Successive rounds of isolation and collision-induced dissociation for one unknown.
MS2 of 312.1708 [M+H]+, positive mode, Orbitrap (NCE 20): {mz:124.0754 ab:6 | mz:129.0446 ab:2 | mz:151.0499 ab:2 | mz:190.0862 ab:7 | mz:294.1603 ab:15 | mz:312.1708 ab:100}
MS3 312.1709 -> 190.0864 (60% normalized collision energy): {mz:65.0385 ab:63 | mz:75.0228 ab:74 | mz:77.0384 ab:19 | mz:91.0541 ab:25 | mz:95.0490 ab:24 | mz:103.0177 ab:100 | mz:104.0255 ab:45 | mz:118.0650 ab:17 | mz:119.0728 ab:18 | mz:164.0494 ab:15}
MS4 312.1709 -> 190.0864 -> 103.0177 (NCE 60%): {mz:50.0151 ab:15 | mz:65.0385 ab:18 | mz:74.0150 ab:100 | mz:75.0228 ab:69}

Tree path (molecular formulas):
C18H22N3O2+ -(C7H10N2)-> C11H12NO2+ -(C4H9NO)-> C7H3O+
1. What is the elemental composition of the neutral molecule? C18H21N3O2
2. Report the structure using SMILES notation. Cc1cc(C)nc(NC(=O)c2ccc(C(=O)NC(C)C)cc2)c1
